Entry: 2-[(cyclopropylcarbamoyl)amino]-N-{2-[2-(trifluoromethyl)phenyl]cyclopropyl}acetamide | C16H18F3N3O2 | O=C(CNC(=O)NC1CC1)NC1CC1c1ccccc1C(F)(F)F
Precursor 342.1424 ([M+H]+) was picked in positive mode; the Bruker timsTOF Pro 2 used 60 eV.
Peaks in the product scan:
115.0539=27 "C9H7+"
116.0629=13
127.0380=5
133.0444=4 "C9H6F+"
140.0482=5 "C10H6N+"
142.0653=38 "C10H8N+"
145.0443=27 "C10H6F+"
145.0488=5
146.0401=5
159.0426=10 "C8H6F3+"
161.0661=7
162.0714=100 "C10H9FN+"
164.0416=5
164.0465=6
165.0513=68 "C10H7F2+"
185.0575=17 "C10H8F3+"
CCS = 256.0
